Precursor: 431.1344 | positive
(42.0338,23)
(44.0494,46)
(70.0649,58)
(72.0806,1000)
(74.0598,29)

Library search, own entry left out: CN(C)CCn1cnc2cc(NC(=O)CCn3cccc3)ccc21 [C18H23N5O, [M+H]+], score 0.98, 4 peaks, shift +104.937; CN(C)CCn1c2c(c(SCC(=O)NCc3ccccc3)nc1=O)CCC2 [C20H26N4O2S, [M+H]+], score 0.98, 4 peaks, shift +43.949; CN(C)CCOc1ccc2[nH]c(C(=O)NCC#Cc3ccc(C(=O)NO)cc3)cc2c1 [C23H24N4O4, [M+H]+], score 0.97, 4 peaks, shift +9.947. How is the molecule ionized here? [M+H]+. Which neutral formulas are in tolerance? C20H22ClF3N2O3 (0.0 ppm), C22H24FN2O2PS (-2.1 ppm), C20H25Cl2F5 (+4.1 ppm), C15H25ClF2N4O4S (+4.2 ppm); 120 CHNOPSFCl formulas within 5 ppm. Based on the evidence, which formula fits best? C20H22ClF3N2O3. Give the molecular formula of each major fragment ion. 72.0806 C4H10N+; 70.0649 C4H8N+; 44.0494 C2H6N+. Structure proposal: CCOc1cccc(OCCN(C)C)c1C(=O)Nc1ccc(Cl)c(C(F)(F)F)c1. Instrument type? Orbitrap ID-X. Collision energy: NCE 60%.
